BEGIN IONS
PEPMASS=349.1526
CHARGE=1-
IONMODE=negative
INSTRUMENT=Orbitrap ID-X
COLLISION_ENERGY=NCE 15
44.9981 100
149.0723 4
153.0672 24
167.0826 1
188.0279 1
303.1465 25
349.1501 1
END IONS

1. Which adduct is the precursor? [M+HCOO]-
2. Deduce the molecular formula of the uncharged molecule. C15H20N4O3
3. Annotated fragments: 303.1465 C15H19N4O3-; 153.0672 C7H9N2O2-; 149.0723 C8H9N2O-
4. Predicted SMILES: NC(=O)C1CCCCN1C(=O)Cn1cnc2c(c1=O)CCC2
